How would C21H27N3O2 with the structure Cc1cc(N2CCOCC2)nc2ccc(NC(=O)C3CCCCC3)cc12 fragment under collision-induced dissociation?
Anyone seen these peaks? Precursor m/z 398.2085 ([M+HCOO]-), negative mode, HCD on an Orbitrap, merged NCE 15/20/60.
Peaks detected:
SMALL PEAKS (below 5%): 294.159, 306.160 [C19H20N3O-], 199.051
MID-SIZE PEAKS (5-30%): 242.129 [C14H16N3O-]
BIG PEAKS (above 30% of base peak): 352.201 [C21H26N3O2-], 44.998
